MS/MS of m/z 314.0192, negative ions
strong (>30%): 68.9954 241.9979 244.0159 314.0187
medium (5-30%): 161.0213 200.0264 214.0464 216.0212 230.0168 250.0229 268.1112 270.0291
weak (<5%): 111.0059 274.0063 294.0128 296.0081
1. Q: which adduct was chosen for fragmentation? [M-H]-
2. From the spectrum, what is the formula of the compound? C14H9ClF3NO2
3. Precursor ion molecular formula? C14H8ClF3NO2-
4. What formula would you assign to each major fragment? 244.0159 C13H7ClNO2-; 241.9979 C11H4ClF3N-; 68.9954 CF3-
5. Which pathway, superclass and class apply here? Alkaloids / Tryptophan alkaloids
6. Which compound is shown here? efavirenz
7. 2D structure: O=C1Nc2ccc(Cl)cc2C(C#CC2CC2)(C(F)(F)F)O1
8. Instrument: Orbitrap ID-X
9. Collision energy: 20% (normalized)
